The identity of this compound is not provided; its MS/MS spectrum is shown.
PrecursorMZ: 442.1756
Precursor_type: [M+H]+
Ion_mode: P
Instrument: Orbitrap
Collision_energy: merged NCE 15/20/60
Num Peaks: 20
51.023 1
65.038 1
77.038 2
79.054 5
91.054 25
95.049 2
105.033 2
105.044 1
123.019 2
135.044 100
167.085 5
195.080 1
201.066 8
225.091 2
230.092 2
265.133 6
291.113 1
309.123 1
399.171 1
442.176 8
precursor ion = C26H24N3O4+
formula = C26H23N3O4
groups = amide, benzene ring, pyrazole
smiles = O=C(NCc1ccc2c(c1)OCO2)c1cn(Cc2ccccc2)nc1OCc1ccccc1
